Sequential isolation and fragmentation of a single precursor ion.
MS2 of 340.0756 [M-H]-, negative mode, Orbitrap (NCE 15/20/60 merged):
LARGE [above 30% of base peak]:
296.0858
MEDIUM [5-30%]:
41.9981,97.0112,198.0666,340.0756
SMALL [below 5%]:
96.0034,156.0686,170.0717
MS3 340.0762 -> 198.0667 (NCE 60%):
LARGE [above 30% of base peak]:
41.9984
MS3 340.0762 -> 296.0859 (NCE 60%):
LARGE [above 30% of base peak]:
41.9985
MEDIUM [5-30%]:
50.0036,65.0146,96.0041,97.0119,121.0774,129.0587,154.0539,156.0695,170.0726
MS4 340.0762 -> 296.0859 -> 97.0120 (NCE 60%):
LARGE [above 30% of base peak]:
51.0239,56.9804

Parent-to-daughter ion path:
C17H14N3O3S- -(C6H6O2S)-> C11H8N3O-
C17H14N3O3S- -(CO2)-> C16H14N3OS- -(C11H9N3O)-> C5H5S-
{"formula": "C17H15N3O3S", "smiles": "O=C(Cc1cccs1)NCc1cccc(-n2ccc(C(=O)O)n2)c1"}
